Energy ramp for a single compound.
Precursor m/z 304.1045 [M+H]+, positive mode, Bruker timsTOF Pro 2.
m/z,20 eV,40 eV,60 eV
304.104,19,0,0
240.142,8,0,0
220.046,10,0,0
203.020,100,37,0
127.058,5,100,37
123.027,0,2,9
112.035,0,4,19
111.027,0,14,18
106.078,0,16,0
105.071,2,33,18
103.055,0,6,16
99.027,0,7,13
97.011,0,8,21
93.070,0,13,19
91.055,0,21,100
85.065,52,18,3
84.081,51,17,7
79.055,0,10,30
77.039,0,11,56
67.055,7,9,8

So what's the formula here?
C13H21NO3S2
Identify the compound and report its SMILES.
CC(C)(C)c1ccc(S(=O)(=O)NC2CCCOC2)s1
